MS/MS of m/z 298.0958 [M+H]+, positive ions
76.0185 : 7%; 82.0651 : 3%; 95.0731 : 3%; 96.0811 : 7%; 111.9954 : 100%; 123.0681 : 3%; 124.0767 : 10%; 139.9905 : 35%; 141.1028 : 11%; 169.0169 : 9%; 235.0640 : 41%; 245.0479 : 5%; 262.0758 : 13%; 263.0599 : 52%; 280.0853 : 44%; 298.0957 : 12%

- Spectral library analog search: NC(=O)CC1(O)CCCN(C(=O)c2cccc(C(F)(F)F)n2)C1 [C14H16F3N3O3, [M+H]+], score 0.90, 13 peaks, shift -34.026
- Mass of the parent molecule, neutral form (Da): 297.0880
- What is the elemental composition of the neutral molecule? C13H16ClN3O3
- Which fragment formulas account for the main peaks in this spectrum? 280.0853 C13H15ClN3O2+, 263.0599 C13H12ClN2O2+, 262.0758 C13H13ClN3O+, 235.0640 C12H12ClN2O+, 141.1028 C7H13N2O+, 139.9905 C6H3ClNO+, 124.0767 C7H10NO+, 111.9954 C5H3ClN+
- Which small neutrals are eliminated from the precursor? H2O (water) to 280.0853, H4O2 (two waters) to 262.0758
- Structure, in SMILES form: NC(=O)CC1(O)CCCN(C(=O)c2ccc(Cl)cn2)C1
- Putative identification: 2-[1-(5-chloropyridine-2-carbonyl)-3-hydroxypiperidin-3-yl]acetamide
- MS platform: Bruker timsTOF Pro 2
- Energy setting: stepped 20/40/60 eV
- CCS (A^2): 162.2
